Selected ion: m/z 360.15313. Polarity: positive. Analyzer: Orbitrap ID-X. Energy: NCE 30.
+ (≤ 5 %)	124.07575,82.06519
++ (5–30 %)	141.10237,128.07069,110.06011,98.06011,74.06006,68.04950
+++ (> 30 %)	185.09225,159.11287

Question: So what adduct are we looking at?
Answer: [M+H]+
Question: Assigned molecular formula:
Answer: C16H20F3N3O3
Question: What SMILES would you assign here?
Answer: CNC(=O)CC1CN(C(=O)NCc2cccc(C(F)(F)F)c2)CC1O
